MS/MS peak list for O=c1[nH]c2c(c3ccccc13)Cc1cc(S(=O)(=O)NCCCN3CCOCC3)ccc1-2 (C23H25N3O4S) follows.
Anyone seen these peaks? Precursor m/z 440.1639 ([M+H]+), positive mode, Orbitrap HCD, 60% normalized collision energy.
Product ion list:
strong (>30%): 232.0764 [C16H10NO+]
medium (5-30%): 100.0756 [C5H10NO+] 128.1070 [C7H14NO+] 248.0714
weak (<5%): 70.0650 [C4H8N+] 112.0756 [C6H10NO+] 113.1073 [C6H13N2+] 114.0913 [C6H12NO+] 204.0813 [C15H10N+] 264.0666
